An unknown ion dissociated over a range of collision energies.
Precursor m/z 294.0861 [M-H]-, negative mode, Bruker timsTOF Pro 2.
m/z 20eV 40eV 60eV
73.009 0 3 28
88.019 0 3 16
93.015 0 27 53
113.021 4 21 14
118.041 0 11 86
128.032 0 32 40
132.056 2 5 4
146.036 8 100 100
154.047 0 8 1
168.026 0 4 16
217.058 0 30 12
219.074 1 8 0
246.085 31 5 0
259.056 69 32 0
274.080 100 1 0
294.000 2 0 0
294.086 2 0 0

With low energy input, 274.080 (C14H10F2N3O-) is the prominent product ion; with high energy input, 146.036 (C7H4N3O-) is.
{"fragments": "274.080 C14H10F2N3O-; 259.056 C13H7F2N3O-; 246.085 C13H10F2N3-; 146.036 C7H4N3O-; 128.032 C6H4F2N-; 113.021 C6H3F2-; 93.015 C6H2F-; 88.019 C6H2N-", "formula": "C14H12F3N3O", "name": "N-(3,5-difluorophenyl)-2-[(3-fluoropyridin-2-yl)(methyl)amino]acetamide", "smiles": "N(C(=O)CN(C)c1ncccc1F)c1cc(F)cc(F)c1"}
